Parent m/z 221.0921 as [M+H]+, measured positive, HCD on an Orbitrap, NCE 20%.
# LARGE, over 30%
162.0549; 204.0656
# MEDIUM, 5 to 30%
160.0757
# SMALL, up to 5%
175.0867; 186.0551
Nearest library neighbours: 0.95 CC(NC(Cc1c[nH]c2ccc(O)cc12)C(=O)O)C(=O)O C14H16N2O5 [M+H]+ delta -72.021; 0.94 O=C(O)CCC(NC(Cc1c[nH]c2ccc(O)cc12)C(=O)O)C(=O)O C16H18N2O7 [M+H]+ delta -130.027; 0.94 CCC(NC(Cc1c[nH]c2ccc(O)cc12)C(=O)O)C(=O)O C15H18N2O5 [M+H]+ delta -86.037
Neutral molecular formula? C11H12N2O3
Chemotaxonomic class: Organoheterocyclic compounds > Indoles and derivatives > Tryptamines and derivatives
Biosynthetic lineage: Amino acids and Peptides; Small peptides; Aminoacids
Predicted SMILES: NC(Cc1c[nH]c2ccc(O)cc12)C(=O)O
Q: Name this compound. 5-hydroxy-L-tryptophan
